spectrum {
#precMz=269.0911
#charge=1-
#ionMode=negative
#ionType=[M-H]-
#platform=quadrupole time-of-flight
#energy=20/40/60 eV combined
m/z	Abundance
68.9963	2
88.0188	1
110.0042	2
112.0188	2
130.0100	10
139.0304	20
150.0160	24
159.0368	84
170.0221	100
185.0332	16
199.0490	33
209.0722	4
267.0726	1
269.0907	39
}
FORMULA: C13H13F3N2O
SMILES: N#Cc1ccc(C(F)(F)F)c(NCC(O)C2CC2)c1
